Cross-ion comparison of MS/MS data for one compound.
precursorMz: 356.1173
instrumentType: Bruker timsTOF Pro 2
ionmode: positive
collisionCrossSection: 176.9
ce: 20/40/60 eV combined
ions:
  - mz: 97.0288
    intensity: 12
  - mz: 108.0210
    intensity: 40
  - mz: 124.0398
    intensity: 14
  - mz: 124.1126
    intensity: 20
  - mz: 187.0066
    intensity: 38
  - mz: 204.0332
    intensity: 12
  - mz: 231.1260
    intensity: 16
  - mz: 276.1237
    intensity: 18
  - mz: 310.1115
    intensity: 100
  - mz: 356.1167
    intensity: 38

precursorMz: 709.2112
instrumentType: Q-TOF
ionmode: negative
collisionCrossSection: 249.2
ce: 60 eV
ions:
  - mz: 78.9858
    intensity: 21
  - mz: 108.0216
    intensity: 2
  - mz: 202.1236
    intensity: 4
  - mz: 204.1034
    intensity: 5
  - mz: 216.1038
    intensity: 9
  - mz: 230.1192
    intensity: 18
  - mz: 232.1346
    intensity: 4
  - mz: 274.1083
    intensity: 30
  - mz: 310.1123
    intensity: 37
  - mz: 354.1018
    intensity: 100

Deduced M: 355.1100 from 356.1173 as [M+H]+, 355.1092 from 709.2112 as [2M-H]-.
Q: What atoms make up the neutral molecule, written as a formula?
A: C16H21NO6S
Q: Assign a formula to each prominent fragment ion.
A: from the [2M-H]- precursor, 354.1018 C16H20NO6S-; 310.1123 C15H20NO4S-; 274.1083 C15H16NO4-; 230.1192 C14H16NO2-; 78.9858 CH3O2S-
Q: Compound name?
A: 1-[5-(methanesulfonylmethyl)furan-2-carbonyl]-octahydro-1H-indole-2-carboxylic acid
Q: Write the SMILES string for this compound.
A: CS(=O)(=O)Cc1ccc(C(=O)N2C(C(=O)O)CC3CCCCC32)o1
